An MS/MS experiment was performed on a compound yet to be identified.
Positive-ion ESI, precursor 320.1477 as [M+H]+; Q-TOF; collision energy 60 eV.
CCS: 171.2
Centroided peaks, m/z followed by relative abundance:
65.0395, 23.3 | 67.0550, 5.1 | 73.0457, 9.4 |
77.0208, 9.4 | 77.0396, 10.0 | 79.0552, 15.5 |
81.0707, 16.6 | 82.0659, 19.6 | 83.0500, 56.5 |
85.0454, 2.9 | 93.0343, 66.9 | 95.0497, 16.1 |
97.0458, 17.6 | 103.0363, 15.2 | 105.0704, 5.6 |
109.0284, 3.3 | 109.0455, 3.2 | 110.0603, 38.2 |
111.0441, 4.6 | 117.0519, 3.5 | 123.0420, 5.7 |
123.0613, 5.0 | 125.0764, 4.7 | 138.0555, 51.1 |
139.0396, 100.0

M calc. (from [M+H]+): 320.1477 - 1.0073 = 319.1404 Da
Formula: C15H20F3NO3, +2.8 ppm, RDBE 5 (one of 38 candidates at 10 ppm).
Top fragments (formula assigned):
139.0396 C7H7O3+, loss of C8H14F3N
138.0555 C7H8NO2+, loss of C8H13F3O
110.0603 C6H8NO+, loss of C9H13F3O2
103.0363 C5H5F2+, loss of C10H16FNO3
83.0500 C5H7O+, loss of C10H14F3NO2
82.0659 C5H8N+, loss of C10H13F3O3
81.0707 C6H9+, loss of C9H12F3NO3
Proposed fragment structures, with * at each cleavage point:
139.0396 *C(=O)c1oc(CO)cc1C
138.0555 *Cc1cc(C)c(C(=O)N*)o1
83.0500 *c1cc(C)c(*)o1
81.0707 *C1CCCCC1*
Conclusion: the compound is Cc1cc(CO)oc1C(=O)NC1CCCCC1CC(F)(F)F, formula C15H20F3NO3.
